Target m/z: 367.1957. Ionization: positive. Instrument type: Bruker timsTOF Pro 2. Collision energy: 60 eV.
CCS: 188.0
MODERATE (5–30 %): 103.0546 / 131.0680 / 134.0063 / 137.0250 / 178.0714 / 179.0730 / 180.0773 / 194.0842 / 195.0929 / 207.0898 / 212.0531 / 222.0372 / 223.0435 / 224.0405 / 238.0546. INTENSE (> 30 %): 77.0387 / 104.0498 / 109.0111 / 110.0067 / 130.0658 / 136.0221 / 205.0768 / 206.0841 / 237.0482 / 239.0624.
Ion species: [M+H]+. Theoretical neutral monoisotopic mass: 366.1878. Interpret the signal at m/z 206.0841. C14H10N2+. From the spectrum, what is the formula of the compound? C21H26N4S. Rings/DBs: 11. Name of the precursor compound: 1-ethyl-N-{[1-phenyl-3-(thiophen-2-yl)-1H-pyrazol-4-yl]methyl}piperidin-4-amine. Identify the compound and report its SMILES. C1(NCc2cn(-c3ccccc3)nc2-c2cccs2)CCN(CC)CC1.
